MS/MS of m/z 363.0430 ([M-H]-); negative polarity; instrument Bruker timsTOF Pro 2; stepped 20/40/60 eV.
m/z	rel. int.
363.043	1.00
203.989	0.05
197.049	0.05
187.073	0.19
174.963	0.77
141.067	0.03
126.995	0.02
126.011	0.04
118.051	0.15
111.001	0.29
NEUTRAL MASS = 364.0496
FORMULA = C13H17ClN2O6S
SMILES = CN(CC(=O)NCC(C)(O)C(=O)O)S(=O)(=O)c1ccc(Cl)cc1
